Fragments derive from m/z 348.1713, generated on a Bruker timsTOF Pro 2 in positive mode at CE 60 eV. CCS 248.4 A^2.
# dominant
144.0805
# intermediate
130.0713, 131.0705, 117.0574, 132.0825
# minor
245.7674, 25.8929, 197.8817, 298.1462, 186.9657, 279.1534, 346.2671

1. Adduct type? [M+H]+
2. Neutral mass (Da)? 347.1634
3. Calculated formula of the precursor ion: C21H22N3O2+
4. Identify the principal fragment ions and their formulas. 144.0805 C10H10N+, 132.0825 C9H10N+, 117.0574 C8H7N+
5. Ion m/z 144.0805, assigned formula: C10H10N+
6. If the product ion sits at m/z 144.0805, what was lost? C11H12N2O2
7. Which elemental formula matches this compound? C21H21N3O2
8. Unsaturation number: 13
9. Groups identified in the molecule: amide, benzene ring, indole
10. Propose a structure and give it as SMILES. Cc1cccc2c(CC(=O)N3Cc4ccccc4CC3C(N)=O)c[nH]c12
11. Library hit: (3S)-2-[2-(7-methyl-1H-indol-3-yl)acetyl]-1,2,3,4-tetrahydroisoquinoline-3-carboxamide
